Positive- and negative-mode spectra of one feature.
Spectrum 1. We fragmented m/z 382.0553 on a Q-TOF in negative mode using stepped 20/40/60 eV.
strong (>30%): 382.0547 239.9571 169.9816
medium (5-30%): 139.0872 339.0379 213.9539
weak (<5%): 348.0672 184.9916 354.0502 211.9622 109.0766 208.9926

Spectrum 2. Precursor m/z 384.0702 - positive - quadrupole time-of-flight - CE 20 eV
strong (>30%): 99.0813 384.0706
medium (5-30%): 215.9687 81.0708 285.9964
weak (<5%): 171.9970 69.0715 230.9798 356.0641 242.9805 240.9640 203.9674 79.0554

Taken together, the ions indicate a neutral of 383.0626 from 382.0553 as [M-H]-, 383.0629 from 384.0702 as [M+H]+.
Formula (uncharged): C15H15ClFN5O2S. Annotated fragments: from the [M+H]+ precursor, 285.9964 C9H6ClFN5OS+; 215.9687 C8H4ClFNOS+; 99.0813 C6H11O+; 81.0708 C6H9+. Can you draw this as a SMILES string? Fc1cc(Cl)c2oc(SCc3nnnn3CC3CCOCC3)nc2c1.
